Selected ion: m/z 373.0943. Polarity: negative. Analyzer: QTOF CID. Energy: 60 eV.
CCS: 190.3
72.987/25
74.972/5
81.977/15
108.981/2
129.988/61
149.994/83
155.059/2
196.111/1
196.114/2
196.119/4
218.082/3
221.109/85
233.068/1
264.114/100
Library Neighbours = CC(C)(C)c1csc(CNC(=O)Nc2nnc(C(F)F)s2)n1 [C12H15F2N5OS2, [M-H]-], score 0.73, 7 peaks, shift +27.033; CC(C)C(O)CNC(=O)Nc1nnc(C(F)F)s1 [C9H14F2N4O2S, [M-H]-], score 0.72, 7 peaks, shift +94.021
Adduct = [M-H]-
Candidate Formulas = C18H16F2N4OS (+0.8 ppm), C14H28Cl2N2OS2 (-1.2 ppm), C11H20ClFN4O7 (+3.0 ppm), C18H19N2O5P (-4.2 ppm), C16H22O8S (-5.2 ppm); 140 CHNOPSFCl formulas within 10 ppm
Formula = C18H16F2N4OS
Precursor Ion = C18H15F2N4OS-
Fragments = 149.994 C3H2F2N3S-; 129.988 C3HFN3S-
Groups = amide, benzene ring, pyridine
Smiles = s1c(NC(=O)c2c3c(nc4ccc(C)cc24)CCCC3)nnc1C(F)F
